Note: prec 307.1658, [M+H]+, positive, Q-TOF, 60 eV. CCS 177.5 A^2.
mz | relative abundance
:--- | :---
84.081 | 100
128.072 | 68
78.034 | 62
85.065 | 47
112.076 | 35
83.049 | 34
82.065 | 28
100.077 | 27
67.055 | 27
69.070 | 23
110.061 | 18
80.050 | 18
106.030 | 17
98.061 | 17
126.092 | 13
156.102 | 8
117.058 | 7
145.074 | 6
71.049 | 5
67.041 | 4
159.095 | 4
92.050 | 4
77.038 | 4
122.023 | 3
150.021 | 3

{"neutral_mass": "306.1580", "fragments": "128.072 C6H10NO2+; 84.081 C5H10N+; 78.034 C5H4N+", "formula": "C16H22N2O4", "rdbe": "7", "smiles": "CCOCC1CCN(C(=O)c2ccc(C(=O)OCC)cn2)C1"}
